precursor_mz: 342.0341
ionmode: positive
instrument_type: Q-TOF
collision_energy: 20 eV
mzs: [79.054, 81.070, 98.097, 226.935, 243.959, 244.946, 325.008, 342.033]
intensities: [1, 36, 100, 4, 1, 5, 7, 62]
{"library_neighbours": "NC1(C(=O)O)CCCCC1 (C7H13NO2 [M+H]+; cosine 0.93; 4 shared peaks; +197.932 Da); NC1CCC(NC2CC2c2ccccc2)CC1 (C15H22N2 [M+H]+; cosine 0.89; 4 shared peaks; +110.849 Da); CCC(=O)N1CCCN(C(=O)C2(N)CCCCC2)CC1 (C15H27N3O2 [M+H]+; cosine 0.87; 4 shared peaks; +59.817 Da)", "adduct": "[M+H]+", "neutral_mass": "341.0263", "formula": "C14H16BrNO4", "precursor_ion": "C14H17BrNO4+", "smiles": "C1CCC(CNC(=O)c2cc(Br)cc(C(=O)O)c2)C1O"}
